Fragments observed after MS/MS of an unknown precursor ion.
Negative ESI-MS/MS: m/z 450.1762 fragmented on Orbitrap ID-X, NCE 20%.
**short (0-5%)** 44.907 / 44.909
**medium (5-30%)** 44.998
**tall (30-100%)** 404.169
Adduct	[M+HCOO]-
Formula	C20H22F3N5O
Smiles	CN1CCC(CNc2ccc3ncc(-c4cccc(OC(F)(F)F)c4)n3n2)CC1
